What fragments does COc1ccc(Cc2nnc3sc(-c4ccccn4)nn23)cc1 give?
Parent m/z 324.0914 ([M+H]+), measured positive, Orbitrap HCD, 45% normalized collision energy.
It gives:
324.091 10
216.034 32
177.023 3
122.006 20
121.065 74
105.045 10
96.044 8
83.990 100
78.034 3
56.979 2
